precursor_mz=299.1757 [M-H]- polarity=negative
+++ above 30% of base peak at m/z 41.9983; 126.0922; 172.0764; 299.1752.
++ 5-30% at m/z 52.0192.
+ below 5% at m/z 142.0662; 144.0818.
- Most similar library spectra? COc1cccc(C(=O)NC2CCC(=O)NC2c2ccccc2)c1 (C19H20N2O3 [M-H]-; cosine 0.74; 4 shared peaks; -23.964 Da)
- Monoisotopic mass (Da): 300.1838
- What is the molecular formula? C18H24N2O2
- Which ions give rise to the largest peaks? 172.0764 C11H10NO-; 126.0922 C7H12NO-; 41.9983 CNO-
- Please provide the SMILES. Cc1ccc(N2CC(NC(=O)C3CCCCC3)CC2=O)cc1
- Instrument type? Orbitrap ID-X, MSn scans merged into one pseudo-MS2
- CE: NCE 20/30/40/60 merged
